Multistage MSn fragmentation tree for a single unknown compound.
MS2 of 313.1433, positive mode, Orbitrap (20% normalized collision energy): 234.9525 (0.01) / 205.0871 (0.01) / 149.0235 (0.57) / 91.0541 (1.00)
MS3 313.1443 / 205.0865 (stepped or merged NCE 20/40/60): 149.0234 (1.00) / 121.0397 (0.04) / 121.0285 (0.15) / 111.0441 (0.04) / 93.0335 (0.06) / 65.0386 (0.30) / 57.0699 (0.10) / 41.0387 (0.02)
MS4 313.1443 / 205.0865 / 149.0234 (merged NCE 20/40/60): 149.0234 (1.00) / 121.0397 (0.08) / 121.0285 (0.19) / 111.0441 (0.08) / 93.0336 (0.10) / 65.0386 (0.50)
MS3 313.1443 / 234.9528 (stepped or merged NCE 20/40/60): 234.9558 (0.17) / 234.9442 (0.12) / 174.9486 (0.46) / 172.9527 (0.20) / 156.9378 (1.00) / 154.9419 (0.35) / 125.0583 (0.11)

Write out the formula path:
C19H21O4+, minus C7H8O gives C12H13O3+, minus C4H8 gives C8H5O3+
Adduct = [M+H]+
Formula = C19H20O4
Smiles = CCCCOC(=O)c1ccccc1C(=O)OCc1ccccc1
Name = Benzyl butyl phthalate
